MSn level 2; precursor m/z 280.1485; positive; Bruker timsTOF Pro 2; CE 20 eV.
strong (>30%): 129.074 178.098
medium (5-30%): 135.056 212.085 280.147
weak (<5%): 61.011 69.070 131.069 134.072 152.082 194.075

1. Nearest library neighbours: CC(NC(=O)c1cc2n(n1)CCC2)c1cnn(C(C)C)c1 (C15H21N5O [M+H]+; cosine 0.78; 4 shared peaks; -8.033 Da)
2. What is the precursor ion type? [M+H]+
3. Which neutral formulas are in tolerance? C14H21N3OS (+2.5 ppm), C13H23ClFNO2 (+3.9 ppm), C19H18FN (-4.0 ppm); 17 CHNOPSFCl formulas within 10 ppm
4. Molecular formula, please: C14H21N3OS
5. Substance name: N-[2-(cyclopentylsulfanyl)ethyl]-5-cyclopropyl-1H-pyrazole-3-carboxamide
6. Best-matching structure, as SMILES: O=C(NCCSC1CCCC1)c1cc(C2CC2)[nH]n1
